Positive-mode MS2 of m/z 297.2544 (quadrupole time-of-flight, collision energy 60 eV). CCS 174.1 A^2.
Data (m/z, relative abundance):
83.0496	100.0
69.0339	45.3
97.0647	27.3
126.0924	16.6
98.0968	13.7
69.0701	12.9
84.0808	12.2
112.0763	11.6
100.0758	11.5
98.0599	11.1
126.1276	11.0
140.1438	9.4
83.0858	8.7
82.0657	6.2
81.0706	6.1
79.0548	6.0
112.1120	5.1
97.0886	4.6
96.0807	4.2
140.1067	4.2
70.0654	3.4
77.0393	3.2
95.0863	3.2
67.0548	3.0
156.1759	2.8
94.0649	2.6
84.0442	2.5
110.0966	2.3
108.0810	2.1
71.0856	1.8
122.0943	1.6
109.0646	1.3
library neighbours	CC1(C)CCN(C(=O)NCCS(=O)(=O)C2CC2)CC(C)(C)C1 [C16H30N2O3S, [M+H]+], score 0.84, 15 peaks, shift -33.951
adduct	[M+H]+
formula	C17H32N2O2
smiles	CC1COCCC1NC(=O)N1CCC(C)(C)CC(C)(C)C1
name	3,3,5,5-tetramethyl-N-(3-methyloxan-4-yl)azepane-1-carboxamide
